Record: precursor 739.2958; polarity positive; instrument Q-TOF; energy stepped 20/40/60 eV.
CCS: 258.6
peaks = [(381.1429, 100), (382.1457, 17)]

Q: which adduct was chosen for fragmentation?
[2M+Na]+
Anyone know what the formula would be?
C19H22N2O5
